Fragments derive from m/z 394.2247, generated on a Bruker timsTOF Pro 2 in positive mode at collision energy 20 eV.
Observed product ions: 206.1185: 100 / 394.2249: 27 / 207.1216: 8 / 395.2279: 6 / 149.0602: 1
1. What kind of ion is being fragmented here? [M+H]+
2. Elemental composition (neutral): C22H27N5O2
3. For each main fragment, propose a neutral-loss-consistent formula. 206.1185 C12H16NO2+
4. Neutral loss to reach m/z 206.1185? C10H12N4
5. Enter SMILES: CCOc1cccc(C(=O)N(C)CCN2CCN(c3ccc(C#N)nc3)CC2)c1
